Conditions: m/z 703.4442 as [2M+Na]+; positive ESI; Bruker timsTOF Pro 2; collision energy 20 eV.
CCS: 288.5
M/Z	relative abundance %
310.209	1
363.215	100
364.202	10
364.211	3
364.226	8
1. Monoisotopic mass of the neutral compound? 340.2263
2. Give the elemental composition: C20H28N4O
3. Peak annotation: 363.215 C20H28N4NaO+
